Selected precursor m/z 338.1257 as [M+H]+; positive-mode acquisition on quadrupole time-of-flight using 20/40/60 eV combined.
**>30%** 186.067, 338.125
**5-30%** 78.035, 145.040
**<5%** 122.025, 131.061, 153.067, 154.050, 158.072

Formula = C17H15N5O3
Smiles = COC(=O)c1cnccc1NC(=O)c1cnn(-c2ccccn2)c1C
